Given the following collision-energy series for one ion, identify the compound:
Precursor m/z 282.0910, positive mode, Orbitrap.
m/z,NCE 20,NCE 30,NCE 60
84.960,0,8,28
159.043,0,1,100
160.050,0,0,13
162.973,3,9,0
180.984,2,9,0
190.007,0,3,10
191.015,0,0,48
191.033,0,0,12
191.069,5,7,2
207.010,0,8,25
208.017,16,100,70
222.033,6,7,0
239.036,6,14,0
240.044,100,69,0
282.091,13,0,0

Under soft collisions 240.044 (C9H10N3O3S+) leads; under hard collisions 159.043 (C8H5N3O+) leads.
Adduct	[M+H]+
Fragments	240.044 C9H10N3O3S+; 239.036 C9H9N3O3S+; 208.017 C8H6N3O2S+; 207.010 C8H5N3O2S+; 191.015 C8H5N3OS+; 160.050 C8H6N3O+; 159.043 C8H5N3O+
Formula	C12H15N3O3S
Smiles	CCC[S+]([O-])c1ccc2nc(NC(=O)OC)[nH]c2c1
Name	Ricobendazole
